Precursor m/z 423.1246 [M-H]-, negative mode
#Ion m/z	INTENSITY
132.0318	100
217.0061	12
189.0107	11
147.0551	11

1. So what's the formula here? C20H20N6O3S
2. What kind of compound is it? Azoles / Triazoles
3. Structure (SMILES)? COc1cc(OC)cc(-n2nnc(-c3nsc(Nc4ccccc4OC)n3)c2C)c1
4. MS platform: Orbitrap ID-X
5. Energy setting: NCE 60%
